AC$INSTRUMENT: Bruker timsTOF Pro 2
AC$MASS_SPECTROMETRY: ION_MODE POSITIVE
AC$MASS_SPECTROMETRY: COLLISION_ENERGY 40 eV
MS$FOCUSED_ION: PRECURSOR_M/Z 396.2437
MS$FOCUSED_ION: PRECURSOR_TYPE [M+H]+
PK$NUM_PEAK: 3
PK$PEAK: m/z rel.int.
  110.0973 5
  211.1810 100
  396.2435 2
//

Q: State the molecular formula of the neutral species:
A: C19H33N5O2S
Q: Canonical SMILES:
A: CC(C)(C)C(=O)NCC1CCCN(CC(=O)Nc2nnc(C(C)(C)C)s2)C1
